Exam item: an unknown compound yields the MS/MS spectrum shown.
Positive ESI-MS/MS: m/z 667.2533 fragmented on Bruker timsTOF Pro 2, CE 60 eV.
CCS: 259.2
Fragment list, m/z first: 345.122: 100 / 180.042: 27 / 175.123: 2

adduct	[2M+Na]+
formula	C19H18N2O3
smiles	COc1cccc(C(=O)N(C)Cc2cc3ccccc3[nH]c2=O)c1
